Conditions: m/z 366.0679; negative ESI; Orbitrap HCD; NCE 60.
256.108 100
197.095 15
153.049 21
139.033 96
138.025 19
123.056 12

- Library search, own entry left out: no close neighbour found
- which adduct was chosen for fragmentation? [M+Cl]-
- Formula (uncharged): C16H17N3O3S
- Proposed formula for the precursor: C16H17ClN3O3S-
- What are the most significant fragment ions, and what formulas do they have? 153.049 C7H9N2S-, 138.025 C6H6N2S-
- Which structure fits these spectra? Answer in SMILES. COC(=O)c1cccc(NC(=O)CSc2cc(C)nc(C)n2)c1
